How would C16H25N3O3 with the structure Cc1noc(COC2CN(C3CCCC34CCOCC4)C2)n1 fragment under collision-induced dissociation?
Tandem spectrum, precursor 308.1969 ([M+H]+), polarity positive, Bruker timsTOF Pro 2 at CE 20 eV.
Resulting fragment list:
{93.0700, 4} <C7H9+>,{95.0859, 10} <C7H11+>,{101.0714, 18} <C4H9N2O+>,{114.1027, 3},{121.1015, 3} <C9H13+>,{129.0662, 7} <C5H9N2O2+>,{137.0966, 4} <C9H13O+>,{139.1113, 3} <C9H15O+>,{142.0977, 4} <C6H12N3O+>,{168.1389, 10} <C10H18NO+>,{170.0931, 8} <C7H12N3O2+>,{194.1543, 15} <C12H20NO+>,{196.1706, 2} <C12H22NO+>,{237.1598, 7},{239.1756, 14},{267.1697, 3},{308.1973, 100} <C16H26N3O3+>
